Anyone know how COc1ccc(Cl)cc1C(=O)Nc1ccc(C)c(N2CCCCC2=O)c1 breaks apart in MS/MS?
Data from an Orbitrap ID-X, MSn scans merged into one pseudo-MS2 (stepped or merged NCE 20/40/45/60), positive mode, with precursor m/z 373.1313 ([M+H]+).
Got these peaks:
63.023  27, 75.023  17, 81.033  6, 97.992  8, 125.987  48, 129.010  12, 139.006  21, 153.981  4, 169.005  100, 171.992  4, 355.120  10, 373.131  53
